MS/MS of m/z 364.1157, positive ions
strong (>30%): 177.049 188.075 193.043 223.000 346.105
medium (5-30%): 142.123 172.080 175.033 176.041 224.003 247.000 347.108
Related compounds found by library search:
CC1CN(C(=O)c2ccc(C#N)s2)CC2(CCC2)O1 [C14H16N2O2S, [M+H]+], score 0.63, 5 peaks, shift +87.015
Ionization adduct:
[M+H]+
Which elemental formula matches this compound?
C17H21N3O2S2
Annotate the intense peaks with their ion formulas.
223.000 C9H7N2OS2+, 188.075 C8H14NO2S+, 177.049 C9H9N2S+
Candidate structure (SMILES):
O=C(CS(=O)Cc1nnc(-c2ccccc2)s1)NC1CCCCC1
Which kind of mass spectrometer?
Bruker timsTOF Pro 2
Collision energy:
20 eV
Collision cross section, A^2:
187.8
